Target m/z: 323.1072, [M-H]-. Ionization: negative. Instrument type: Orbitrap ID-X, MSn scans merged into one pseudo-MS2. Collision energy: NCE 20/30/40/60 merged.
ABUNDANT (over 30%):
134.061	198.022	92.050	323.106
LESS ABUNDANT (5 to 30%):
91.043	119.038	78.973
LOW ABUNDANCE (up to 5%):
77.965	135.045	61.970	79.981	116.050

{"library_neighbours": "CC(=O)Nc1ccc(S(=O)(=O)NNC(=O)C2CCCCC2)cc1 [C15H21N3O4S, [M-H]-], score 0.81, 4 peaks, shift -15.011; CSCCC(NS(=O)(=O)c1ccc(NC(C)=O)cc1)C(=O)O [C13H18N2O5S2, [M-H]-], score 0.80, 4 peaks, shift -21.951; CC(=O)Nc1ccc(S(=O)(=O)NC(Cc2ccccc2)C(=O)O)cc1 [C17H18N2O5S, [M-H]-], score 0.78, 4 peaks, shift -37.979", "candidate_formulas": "C15H20N2O4S (+0.3 ppm), C15H18ClFN4O (-2.6 ppm), C7H20Cl2F2N8 (-3.5 ppm); 30 CHNOPSFCl formulas within 5 ppm", "formula": "C15H20N2O4S", "fragments": "198.022 C8H8NO3S-, 92.050 C6H6N-, 91.043 C6H5N-", "groups": "ketone; sulfonamide; urea; benzene ring", "name": "acetohexamide", "smiles": "CC(=O)c1ccc(S(=O)(=O)NC(=O)NC2CCCCC2)cc1"}
